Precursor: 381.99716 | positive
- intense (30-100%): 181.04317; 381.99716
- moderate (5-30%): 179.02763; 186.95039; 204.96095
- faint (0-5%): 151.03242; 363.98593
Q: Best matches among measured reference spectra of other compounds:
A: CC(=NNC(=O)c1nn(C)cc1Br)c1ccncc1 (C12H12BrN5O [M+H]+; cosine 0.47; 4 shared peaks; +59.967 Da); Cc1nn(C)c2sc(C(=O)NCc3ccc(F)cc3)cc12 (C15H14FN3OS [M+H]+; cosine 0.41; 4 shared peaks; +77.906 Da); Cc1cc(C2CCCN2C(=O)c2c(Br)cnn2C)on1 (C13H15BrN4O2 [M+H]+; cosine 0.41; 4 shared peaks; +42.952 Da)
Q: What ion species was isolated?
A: [M+H]+
Q: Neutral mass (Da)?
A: 380.9895
Q: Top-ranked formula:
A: C13H12BrN5O2S
Q: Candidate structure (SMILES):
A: Cc1cc2c(=O)n(NC(=O)c3nn(C)cc3Br)c(C)nc2s1
Q: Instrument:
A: Orbitrap ID-X
Q: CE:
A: NCE 20%
